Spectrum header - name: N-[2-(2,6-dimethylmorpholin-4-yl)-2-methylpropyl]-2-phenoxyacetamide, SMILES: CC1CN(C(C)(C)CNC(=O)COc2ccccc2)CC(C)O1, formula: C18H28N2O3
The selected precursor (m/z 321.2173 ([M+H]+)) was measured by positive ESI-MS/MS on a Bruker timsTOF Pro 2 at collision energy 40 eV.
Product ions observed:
30-100%	77.039	84.081	107.050
5-30%	72.081	79.055	98.097	116.108	206.118
